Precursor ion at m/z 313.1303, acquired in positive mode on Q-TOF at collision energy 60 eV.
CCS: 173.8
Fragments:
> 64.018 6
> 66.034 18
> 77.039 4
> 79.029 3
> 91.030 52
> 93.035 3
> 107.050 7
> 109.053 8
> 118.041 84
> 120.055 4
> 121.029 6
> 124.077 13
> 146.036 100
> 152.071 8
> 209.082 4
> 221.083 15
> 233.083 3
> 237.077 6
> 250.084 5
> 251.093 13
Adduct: [M+H]+
Candidate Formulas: C8H18ClFN8O2 (+1.6 ppm), C16H16N4O3 (+2.5 ppm), C10H17N8O2P (+5.8 ppm), C14H26Cl2O3 (-9.2 ppm); 41 CHNOPSFCl formulas within 10 ppm
Formula: C16H16N4O3
Fragments: 221.083 C13H9N4+; 146.036 C7H4N3O+; 118.041 C6H4N3+
Diagnostic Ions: 77.039 = phenyl
Groups: amide, methoxy, benzene ring, imidazole, pyrimidine
Smiles: COc1cc(C)c(NC(=O)c2cn3cccnc3n2)cc1OC
